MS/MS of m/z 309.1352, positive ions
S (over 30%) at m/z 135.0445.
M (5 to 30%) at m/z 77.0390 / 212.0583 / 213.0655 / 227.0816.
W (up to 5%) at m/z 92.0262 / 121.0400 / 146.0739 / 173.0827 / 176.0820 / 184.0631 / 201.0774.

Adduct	[M+H]+
Formula	C17H16N4O2
Groups	amide, methoxy, benzene ring, pyridine, pyrazole
Smiles	COc1ccccc1C(=O)Nc1cnccc1-n1cc(C)cn1
Instrument	Bruker timsTOF Pro 2
Collision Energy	40 eV
Ccs	173.1
